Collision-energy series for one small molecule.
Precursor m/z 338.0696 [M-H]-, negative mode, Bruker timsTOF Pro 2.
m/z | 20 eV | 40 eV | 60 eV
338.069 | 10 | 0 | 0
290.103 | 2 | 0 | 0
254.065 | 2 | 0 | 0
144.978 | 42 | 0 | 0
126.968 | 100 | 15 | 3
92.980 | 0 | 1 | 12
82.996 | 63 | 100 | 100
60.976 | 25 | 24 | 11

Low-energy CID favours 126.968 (C5H3S2-), whereas high-energy CID favours 82.996 (C4H3S-).
fragments	144.978 C5H5OS2-, 126.968 C5H3S2-, 82.996 C4H3S-, 60.976 CHOS-
formula	C16H18FNO2S2
smiles	CC(C)C(NC(=O)CS(=O)c1cccs1)c1ccc(F)cc1
